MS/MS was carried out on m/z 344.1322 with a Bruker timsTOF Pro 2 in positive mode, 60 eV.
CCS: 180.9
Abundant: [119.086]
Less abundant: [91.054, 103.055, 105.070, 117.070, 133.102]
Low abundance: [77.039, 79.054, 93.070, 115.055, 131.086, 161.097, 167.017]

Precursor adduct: [M+H]+
What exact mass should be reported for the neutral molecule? 343.1242
Annotated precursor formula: C19H22NO3S+
What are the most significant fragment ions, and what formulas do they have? 119.086 C9H11+, 103.055 C8H7+, 91.054 C7H7+
Peak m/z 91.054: C7H7+
The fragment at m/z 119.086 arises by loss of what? C10H11NO3S
Any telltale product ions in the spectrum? 91.054 = benzyl/tropylium, 77.039 = phenyl
Anyone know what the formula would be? C19H21NO3S
How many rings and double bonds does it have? 10
Detected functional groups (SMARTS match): amide; benzene ring
Elucidated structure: Cc1ccc(CCC(=O)NC2CS(=O)(=O)c3ccccc32)c(C)c1
